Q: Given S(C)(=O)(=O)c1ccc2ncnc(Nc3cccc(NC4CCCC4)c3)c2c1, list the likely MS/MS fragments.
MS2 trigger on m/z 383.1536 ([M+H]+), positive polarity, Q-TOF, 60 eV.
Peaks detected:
235.0982 999
236.1044 579
263.1288 387
220.0863 194
219.0794 144
208.0867 119
303.1602 117
209.0936 85
234.0908 60
218.0718 57
92.0497 50
130.0534 50
249.1140 49
315.0908 42
130.0653 34
250.1203 32
CCS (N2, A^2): 192.2
